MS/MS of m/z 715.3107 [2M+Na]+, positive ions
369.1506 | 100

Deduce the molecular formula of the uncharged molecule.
C18H20F2N4O
Calc. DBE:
10
Which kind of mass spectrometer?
Bruker timsTOF Pro 2
Collision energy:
40 eV
Collision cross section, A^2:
251.1
